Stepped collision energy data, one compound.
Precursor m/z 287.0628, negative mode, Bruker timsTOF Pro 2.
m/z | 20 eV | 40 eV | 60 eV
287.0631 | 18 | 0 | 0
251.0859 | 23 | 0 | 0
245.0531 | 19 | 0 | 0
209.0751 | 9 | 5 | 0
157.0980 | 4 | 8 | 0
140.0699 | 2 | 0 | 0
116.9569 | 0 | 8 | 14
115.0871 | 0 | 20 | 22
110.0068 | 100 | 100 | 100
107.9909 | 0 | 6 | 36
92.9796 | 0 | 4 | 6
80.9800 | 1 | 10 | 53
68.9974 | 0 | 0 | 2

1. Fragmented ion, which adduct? [M-H]-
2. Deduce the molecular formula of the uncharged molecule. C12H17ClN2O2S
3. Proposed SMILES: C(=O)(NCc1ccc(Cl)s1)C(NC(C)=O)C(C)C
4. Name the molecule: N-[(5-chlorothiophen-2-yl)methyl]-2-acetamido-3-methylbutanamide
